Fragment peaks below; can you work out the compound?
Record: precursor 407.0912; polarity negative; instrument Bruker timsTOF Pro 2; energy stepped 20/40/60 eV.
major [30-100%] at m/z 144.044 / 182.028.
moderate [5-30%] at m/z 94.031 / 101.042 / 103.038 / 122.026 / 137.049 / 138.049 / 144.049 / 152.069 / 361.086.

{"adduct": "[M+HCOO]-", "neutral_losses": "CH2O2 (formic acid from the adduct) to 361.086", "formula": "C17H18N2O5S", "smiles": "COc1ccc(NC(=O)NC2CS(=O)(=O)c3ccccc32)cc1OC", "name": "1-(3,4-dimethoxyphenyl)-3-(1,1-dioxo-2,3-dihydro-1lambda6-benzothiophen-3-yl)urea"}
